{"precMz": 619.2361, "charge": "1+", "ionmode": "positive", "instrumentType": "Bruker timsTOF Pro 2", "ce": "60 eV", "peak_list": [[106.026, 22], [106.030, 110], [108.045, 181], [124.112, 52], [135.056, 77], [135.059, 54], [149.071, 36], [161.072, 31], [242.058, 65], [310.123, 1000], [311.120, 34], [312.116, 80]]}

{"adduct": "[2M+H]+", "formula": "C14H19N3O3S", "smiles": "O=C(c1cccnc1)N1CC(S(=O)(=O)NC2CCCC2)C1", "name": "N-cyclopentyl-1-(pyridine-3-carbonyl)azetidine-3-sulfonamide"}
